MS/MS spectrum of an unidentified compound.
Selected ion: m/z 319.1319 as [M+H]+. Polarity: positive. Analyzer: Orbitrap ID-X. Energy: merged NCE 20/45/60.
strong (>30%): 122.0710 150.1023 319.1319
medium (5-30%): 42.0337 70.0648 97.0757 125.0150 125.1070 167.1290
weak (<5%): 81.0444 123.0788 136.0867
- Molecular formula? C16H19ClN4O
- Predicted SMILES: CCn1nc(C)c(C=NNC(=O)Cc2ccc(Cl)cc2)c1C
